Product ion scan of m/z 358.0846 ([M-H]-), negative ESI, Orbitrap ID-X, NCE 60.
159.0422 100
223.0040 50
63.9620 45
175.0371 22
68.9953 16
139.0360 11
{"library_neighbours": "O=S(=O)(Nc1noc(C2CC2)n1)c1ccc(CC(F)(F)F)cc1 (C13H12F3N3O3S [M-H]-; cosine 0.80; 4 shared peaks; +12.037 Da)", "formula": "C15H16F3N3O2S", "fragments": "159.0422 C8H6F3-; 68.9953 CF3-; 63.9620 O2S-", "smiles": "c1cc(CC(F)(F)F)ccc1S(=O)(=O)Nc1cnn2c1CCCC2"}
